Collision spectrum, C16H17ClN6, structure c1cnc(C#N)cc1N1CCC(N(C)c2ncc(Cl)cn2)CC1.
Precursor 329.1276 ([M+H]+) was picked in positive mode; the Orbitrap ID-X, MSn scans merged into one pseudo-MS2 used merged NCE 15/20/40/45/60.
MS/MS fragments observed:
Tall [>30%] | 132.0554 [C7H6N3+]	186.1025 [C11H12N3+]	329.1270 [C16H18ClN6+]
Medium [5-30%] | 55.0541 [C4H7+]	103.0290 [C6H3N2+]	105.0445 [C6H5N2+]	182.0480 [C8H9ClN3+]
Short [<5%] | 51.0229 [C4H3+]	67.0539 [C5H7+]	77.0260 [C5H3N+]	78.0338 [C5H4N+]	104.0368 [C6H4N2+]	123.0551	130.0398 [C7H4N3+]	144.0321 [C5H7ClN3+]	158.0711 [C9H8N3+]	210.0793 [C10H13ClN3+]	297.0903
